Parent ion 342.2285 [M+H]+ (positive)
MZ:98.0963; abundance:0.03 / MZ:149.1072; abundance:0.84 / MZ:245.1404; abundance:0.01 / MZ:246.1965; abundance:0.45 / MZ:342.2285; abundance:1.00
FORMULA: C19H27N5O
SMILES: Cn1nc2c(c1CN1CCC(COc3cnccn3)CC1)CCCC2
INSTRUMENT: Orbitrap ID-X
COLLISION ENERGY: NCE 20%
